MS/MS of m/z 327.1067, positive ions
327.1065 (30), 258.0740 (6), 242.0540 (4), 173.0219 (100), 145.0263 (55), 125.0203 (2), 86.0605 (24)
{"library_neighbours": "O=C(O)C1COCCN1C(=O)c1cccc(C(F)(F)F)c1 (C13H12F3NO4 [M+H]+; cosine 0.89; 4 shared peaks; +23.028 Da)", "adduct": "[M+H]+", "formula": "C14H13F3N4O2", "precursor_ion": "C14H14F3N4O2+", "rdbe": "9", "name": "4-[4-(difluoromethyl)-3-fluorobenzoyl]-3-(1H-1,2,4-triazol-3-yl)morpholine", "smiles": "O=C(c1ccc(C(F)F)c(F)c1)N1CCOCC1c1nc[nH]n1", "instrument": "Bruker timsTOF Pro 2", "collision_energy": "stepped 20/40/60 eV", "ccs": "174.1"}
